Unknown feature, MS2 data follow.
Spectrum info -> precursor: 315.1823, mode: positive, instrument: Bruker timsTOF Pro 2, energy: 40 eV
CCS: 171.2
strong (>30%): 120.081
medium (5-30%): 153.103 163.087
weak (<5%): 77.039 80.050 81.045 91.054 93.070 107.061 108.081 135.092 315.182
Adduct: [M+H]+
Fragments: 163.087 C9H11N2O+; 153.103 C8H13N2O+; 135.092 C8H11N2+; 120.081 C8H10N+
Formula: C17H22N4O2
Rdbe: 9
Smiles: C1(C(=O)NCc2cnc(C)cc2C)CCCOC1c1cn[nH]c1
